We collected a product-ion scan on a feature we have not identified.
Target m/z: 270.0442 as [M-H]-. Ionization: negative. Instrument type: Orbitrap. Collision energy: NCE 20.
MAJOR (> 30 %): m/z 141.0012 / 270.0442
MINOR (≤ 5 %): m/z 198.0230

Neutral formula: C11H13NO5S
Structure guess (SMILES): O=C(O)C1CC(O)CN1S(=O)(=O)c1ccccc1
